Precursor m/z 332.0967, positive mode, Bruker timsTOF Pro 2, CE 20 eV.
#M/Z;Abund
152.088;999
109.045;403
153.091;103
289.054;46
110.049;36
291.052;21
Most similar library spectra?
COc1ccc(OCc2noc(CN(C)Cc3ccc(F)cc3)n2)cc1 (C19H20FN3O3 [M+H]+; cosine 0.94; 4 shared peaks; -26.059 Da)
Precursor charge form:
[M+H]+
Which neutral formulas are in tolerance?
C17H15ClFN3O (+2.0 ppm), C8H22N5O3PS2 (-2.2 ppm), C20H14ClN3 (+5.4 ppm), C10H20ClFN3O4P (+9.1 ppm); 64 CHNOPSFCl formulas within 10 ppm
Which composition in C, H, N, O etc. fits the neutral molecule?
C17H15ClFN3O
Translate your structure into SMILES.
CN(Cc1ccc(F)cc1)Cc1nnc(-c2ccc(Cl)cc2)o1
